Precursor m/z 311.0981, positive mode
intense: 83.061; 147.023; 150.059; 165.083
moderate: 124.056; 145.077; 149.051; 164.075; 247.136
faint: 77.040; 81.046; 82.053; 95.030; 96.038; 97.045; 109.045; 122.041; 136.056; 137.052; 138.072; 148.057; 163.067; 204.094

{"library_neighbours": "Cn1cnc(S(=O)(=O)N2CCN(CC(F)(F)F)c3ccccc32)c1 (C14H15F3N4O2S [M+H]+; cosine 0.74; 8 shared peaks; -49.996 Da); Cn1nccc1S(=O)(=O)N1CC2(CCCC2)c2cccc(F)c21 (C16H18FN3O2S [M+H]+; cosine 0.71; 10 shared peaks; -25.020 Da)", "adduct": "[M+H]+", "formula": "C13H15FN4O2S", "precursor_ion": "C13H16FN4O2S+", "rdbe": "8", "smiles": "CN1CCN(S(=O)(=O)c2cn(C)cn2)c2cc(F)ccc21", "instrument": "Bruker timsTOF Pro 2", "collision_energy": "stepped 20/40/60 eV", "ccs": "165.2"}
